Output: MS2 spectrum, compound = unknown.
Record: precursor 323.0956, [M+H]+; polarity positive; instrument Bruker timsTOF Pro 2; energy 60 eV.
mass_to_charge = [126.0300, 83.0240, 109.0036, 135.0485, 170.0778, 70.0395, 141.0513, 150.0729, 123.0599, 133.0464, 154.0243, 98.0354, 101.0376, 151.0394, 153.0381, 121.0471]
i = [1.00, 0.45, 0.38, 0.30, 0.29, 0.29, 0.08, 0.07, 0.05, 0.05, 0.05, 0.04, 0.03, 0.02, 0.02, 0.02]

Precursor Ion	C14H13F2N4O3+
Fragments	170.0778 C9H10F2N+, 141.0513 C8H7F2+, 126.0300 C4H4N3O2+, 109.0036 C4HN2O2+, 83.0240 C3H3N2O+
Formula	C14H12F2N4O3
Groups	amide; aniline nitrogen; benzene ring; pyrimidine; aryl fluoride
Smiles	Nc1c(C(=O)N2CCc3c(F)ccc(F)c3C2)[nH]c(=O)[nH]c1=O
